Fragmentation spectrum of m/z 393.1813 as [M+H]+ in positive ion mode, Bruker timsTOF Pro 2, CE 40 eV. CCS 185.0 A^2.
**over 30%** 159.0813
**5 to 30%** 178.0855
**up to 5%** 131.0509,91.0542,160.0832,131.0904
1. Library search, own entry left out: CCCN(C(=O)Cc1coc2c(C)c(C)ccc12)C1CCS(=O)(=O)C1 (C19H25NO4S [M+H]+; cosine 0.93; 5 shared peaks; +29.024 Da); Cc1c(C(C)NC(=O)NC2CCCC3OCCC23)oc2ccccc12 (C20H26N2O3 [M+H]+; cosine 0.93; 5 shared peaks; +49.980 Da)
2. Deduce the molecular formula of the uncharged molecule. C23H24N2O4
3. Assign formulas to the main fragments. 178.0855 C10H12NO2+; 159.0813 C11H11O+; 131.0509 C9H7O+; 91.0542 C7H7+
4. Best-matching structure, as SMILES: Cc1c(C(C)NC(=O)COc2cccc(NC(=O)C3CC3)c2)oc2ccccc12
